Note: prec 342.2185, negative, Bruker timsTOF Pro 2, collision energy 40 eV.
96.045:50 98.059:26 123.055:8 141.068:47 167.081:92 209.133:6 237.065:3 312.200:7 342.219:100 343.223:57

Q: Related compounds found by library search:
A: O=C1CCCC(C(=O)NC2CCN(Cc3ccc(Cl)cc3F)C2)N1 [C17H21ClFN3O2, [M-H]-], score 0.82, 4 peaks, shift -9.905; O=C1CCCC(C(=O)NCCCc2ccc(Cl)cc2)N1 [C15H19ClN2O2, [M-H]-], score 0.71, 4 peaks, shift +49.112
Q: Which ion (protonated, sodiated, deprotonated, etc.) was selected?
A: [M-H]-
Q: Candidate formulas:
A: C20H29N3O2 (-0.6 ppm), C15H29F4N3O (+3.2 ppm), C13H26FN9O (+3.9 ppm), C17H30FN3O3 (-3.9 ppm); 18 CHNOPSFCl formulas within 10 ppm
Q: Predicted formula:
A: C20H29N3O2
Q: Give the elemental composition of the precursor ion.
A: C20H28N3O2-
Q: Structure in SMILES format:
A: CC1CC(NC(=O)C2CCCC(=O)N2)CC(C)N1Cc1ccccc1
